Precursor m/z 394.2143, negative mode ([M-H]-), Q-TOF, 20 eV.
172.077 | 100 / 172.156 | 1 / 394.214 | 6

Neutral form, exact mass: 395.2209
Possible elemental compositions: C16H35ClN5O2P (-0.3 ppm), C23H29N3O3 (+1.7 ppm), C21H26FN7 (-4.5 ppm), C16H26FN9O2 (+5.6 ppm); 53 CHNOPSFCl formulas within 10 ppm
Elemental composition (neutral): C23H29N3O3
Formula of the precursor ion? C23H28N3O3-
Contained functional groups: amide, lactam, benzene ring, piperidine
Candidate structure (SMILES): C1CC(C)C2(CCC2)CN1C(=O)CNC(=O)C1c2ccccc2C(=O)N1C1CC1
